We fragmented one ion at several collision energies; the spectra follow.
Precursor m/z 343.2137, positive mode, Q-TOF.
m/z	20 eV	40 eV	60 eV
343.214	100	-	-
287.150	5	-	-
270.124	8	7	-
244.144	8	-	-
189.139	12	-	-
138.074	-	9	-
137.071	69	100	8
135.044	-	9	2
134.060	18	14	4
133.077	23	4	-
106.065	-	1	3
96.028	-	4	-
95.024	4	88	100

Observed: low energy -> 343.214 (C19H27N4O2+) base peak; high energy -> 95.024 (C4H3N2O+) base peak.
1. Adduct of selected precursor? [M+H]+
2. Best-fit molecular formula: C19H26N4O2
3. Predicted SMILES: CCC(C)NC(=O)c1ccc(NC(=O)c2ccn(C(C)C)n2)c(C)c1
